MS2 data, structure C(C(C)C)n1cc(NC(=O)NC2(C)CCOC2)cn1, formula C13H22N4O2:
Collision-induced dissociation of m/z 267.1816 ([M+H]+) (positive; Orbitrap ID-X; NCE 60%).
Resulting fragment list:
Intense (> 30 %) at m/z 57.0697 [C4H9+],110.0346 [C4H4N3O+].
Moderate (5–30 %) at m/z 41.0385 [C3H5+],43.0177 [C2H3O+],55.0289 [C2H3N2+],82.0397 [C3H4N3+],84.0553 [C3H6N3+],85.0645 [C5H9O+].
Faint (≤ 5 %) at m/z 58.0285,67.0539 [C5H7+],127.0612 [C4H7N4O+],166.0974 [C8H12N3O+].
